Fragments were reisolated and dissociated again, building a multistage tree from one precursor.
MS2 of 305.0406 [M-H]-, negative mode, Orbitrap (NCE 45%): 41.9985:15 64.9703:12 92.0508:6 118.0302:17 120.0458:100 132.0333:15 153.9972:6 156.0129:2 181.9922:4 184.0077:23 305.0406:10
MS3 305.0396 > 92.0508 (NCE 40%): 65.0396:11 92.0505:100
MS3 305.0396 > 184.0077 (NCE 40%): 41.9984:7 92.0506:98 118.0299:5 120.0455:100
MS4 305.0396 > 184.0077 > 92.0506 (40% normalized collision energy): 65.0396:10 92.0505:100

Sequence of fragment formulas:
C14H10FN2O3S- -(C8H4FNO3S)-> C6H6N-
C14H10FN2O3S- -(C7H4FN)-> C7H6NO3S- -(CO3S)-> C6H6N-
- Top-ranked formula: C14H11FN2O3S
- Can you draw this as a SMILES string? O=C1Nc2ccccc2S(=O)(=O)N1Cc1ccc(F)cc1
